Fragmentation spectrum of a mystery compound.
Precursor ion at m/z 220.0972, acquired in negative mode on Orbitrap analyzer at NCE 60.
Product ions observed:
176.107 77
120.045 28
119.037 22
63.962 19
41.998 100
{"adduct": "[M-H]-", "neutral_losses": "CO2 (carbon dioxide) to 176.107", "formula": "C12H15NO3", "groups": "carboxylic acid, amide, benzene ring", "smiles": "CC(C)(C)NC(=O)c1ccc(C(=O)O)cc1", "name": "4-(tert-butylcarbamoyl)benzoic acid"}
